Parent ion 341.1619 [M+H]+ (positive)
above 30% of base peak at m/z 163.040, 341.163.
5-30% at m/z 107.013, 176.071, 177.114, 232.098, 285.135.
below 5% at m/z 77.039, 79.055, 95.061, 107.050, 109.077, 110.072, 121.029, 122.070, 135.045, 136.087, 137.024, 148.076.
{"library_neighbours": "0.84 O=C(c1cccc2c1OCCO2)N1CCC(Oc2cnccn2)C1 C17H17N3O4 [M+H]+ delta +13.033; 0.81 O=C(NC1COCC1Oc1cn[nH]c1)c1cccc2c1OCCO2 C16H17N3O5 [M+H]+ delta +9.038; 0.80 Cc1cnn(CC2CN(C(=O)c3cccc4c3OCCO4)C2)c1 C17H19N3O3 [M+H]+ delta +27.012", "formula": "C18H20N4O3", "fragments": "285.135 C15H17N4O2+, 232.098 C13H14NO3+, 177.114 C9H13N4+, 176.071 C10H10NO2+, 163.040 C9H7O3+, 136.087 C7H10N3+, 107.050 C7H7O+, 107.013 C6H3O2+", "smiles": "Cc1nccc(N2CCN(C(=O)c3cccc4c3OCCO4)CC2)n1", "instrument": "Bruker timsTOF Pro 2", "collision_energy": "20/40/60 eV combined", "ccs": "187.2"}
